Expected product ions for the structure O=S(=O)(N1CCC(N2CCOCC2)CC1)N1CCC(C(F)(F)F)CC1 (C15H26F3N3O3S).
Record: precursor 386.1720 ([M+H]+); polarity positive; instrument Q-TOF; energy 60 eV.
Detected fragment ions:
m/z       RA        Annotation
=============================
82.0654   0.12      C5H8N+
84.0446   0.06      C4H6NO+
84.0811   0.18      C5H10N+
85.0454   0.05      C5H6F+
86.0602   0.05      C4H8NO+
88.0763   0.04      C4H10NO+
97.0451   0.10      C6H6F+
103.0358  0.04      C5H5F2+
112.0560  0.08      C6H7FN+
132.0621  0.05      C6H8F2N+
152.0686  1.00      C6H9F3N+
166.0841  0.05
169.1337  0.05      C9H17N2O+
196.0240  0.09      C6H8F2NO2S+
216.0302  0.23      C6H9F3NO2S+
245.0563  0.05      C7H12F3N2O2S+
CCS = 182.2
